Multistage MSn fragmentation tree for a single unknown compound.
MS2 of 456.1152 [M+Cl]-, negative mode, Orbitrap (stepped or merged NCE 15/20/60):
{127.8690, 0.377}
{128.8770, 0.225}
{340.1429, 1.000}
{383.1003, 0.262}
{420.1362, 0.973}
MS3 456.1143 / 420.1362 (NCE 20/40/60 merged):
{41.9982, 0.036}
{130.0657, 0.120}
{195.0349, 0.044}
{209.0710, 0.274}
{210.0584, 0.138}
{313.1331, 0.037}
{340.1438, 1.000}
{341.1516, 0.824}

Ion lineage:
C23H23ClN3O3S-, minus ClH gives C23H22N3O3S-
{"formula": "C23H23N3O3S", "smiles": "CS(=O)(=O)N1CCCc2cc(C(=O)Nc3ccc(Cc4ccncc4)cc3)ccc21"}
